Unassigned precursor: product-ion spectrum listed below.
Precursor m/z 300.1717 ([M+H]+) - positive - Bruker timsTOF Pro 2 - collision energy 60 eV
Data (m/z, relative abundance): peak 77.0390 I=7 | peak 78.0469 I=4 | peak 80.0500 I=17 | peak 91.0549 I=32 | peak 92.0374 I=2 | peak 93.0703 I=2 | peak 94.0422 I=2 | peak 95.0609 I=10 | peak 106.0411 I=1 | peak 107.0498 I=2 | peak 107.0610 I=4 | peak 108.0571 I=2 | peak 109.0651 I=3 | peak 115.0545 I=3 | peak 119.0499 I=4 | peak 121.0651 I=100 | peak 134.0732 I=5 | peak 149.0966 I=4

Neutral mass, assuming [M+H]+: 300.1717 - 1.0073 = 299.1644 Da.
10 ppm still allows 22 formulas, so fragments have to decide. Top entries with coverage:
C10H21N9S +1.2 ppm, 100%
C17H21N3O2 +3.5 ppm, 100%
C12H22ClN7 +6.4 ppm, 99%
C10H18FN9O +8.7 ppm, 100%
Product-ion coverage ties C17H21N3O2 with C10H21N9S; formula assigned as C17H21N3O2 (+3.5 ppm, RDBE 9).
Annotated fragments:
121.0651 C8H9O+, loss of C9H13N3O
95.0609 C5H7N2+, loss of C12H15NO2
91.0549 C7H7+, loss of C10H15N3O2; benzyl/tropylium
80.0500 C5H6N+, loss of C12H16N2O2
77.0390 C6H5+, loss of C11H17N3O2; phenyl
Candidate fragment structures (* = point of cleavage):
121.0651 *C(*)c1ccc(OC)cc1
77.0390 *c1ccc(*)cc1
Answer: C17H21N3O2, CCC(C(=O)N1CCc2[nH]ncc2C1)c1ccc(OC)cc1
